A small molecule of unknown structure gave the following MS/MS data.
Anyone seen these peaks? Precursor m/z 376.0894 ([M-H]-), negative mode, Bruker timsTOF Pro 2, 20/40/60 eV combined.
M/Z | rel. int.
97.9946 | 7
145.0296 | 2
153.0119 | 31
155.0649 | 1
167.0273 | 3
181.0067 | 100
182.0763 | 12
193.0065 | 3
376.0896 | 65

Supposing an [M-H]- ion, M works out to 376.0894 + 1.0073 = 377.0967 Da.
Of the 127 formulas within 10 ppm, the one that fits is C18H20ClN3O2S (+0.5 ppm, RDBE 10).
Explaining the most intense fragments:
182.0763 C8H12N3S-, loss of C10H7ClO2
181.0067 C9H6ClO2-, loss of C9H13N3S
167.0273 C9H8ClO-, loss of C9H11N3OS
153.0119 C8H6ClO-, loss of C10H13N3OS
97.9946 C3H2N2S-, loss of C15H17ClNO2
Verdict: O=C(Nc1ncc(C2CCNCC2)s1)C1COc2ccc(Cl)cc2C1 (formula C18H20ClN3O2S).
